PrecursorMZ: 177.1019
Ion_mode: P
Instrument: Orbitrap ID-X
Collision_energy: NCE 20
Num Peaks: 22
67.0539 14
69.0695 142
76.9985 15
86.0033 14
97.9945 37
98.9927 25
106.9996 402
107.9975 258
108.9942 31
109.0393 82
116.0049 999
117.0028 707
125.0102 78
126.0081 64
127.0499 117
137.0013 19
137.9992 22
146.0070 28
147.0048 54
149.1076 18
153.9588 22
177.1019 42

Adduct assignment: [M+H-H2O]+. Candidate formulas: C10H14N2O2 (-1.7 ppm), C5H15ClN6 (+2.7 ppm). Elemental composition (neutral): C10H14N2O2. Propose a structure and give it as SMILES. Cc1cc(C(=O)O)nn1C(C)C1CC1.
